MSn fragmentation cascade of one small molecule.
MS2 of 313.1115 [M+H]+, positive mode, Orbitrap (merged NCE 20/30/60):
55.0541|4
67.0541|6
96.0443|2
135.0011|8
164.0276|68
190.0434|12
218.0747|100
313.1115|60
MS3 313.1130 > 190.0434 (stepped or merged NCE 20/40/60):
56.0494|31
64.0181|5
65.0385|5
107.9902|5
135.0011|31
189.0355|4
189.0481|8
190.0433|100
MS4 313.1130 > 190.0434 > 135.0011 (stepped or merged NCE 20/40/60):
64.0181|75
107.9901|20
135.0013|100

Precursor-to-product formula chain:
C16H17N4OS+ -(C7H9NO)-> C9H8N3S+ -(C3H5N)-> C6H3N2S+
formula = C16H16N4OS
smiles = c1ccc(OCC2CCN(c3ncnc4sccc34)C2)nc1
